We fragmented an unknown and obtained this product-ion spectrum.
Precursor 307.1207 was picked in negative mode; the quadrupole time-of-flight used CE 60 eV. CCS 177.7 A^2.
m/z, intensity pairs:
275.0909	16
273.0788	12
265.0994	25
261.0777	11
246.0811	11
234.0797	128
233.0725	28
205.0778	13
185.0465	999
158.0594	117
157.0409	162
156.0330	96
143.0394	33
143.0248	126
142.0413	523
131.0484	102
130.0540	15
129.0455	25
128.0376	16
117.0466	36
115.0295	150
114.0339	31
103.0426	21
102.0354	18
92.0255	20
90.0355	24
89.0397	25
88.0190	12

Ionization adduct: [M-H]-. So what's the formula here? C17H16N4O2. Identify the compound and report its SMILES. COCc1cccc(C(=O)Nc2cccc(-c3nnc[nH]3)c2)c1.
